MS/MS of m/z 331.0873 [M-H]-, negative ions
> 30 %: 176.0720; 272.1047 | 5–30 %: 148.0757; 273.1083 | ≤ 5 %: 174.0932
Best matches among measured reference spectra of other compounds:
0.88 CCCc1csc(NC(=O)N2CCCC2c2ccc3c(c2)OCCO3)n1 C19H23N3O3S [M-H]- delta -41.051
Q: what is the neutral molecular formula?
C15H16N4O3S
The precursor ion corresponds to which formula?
C15H15N4O3S-
Q: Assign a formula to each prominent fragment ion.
176.0720 C10H10NO2-, 174.0932 C11H12NO-, 148.0757 C9H10NO-
Proposed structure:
O=C(Nc1nncs1)N1CCCC1c1ccc2c(c1)OCCO2
MS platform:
Bruker timsTOF Pro 2
Collision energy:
40 eV
Collision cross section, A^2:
185.3
